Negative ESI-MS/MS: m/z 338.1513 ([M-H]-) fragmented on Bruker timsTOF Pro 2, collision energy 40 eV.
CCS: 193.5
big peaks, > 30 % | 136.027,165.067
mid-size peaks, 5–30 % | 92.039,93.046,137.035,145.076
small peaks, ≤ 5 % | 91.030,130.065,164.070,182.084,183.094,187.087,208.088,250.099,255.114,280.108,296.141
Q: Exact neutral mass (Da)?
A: 339.1583
Q: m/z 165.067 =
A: C8H9N2O2-
Q: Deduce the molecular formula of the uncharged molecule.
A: C19H21N3O3
Q: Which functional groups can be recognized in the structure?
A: ester; amide; benzene ring; pyridine
Q: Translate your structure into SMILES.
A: O=C(OCC)c1ccc(N2CCc3c(cccc3NC(C)=O)C2)nc1
Q: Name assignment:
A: ethyl 6-(5-acetamido-1,2,3,4-tetrahydroisoquinolin-2-yl)pyridine-3-carboxylate
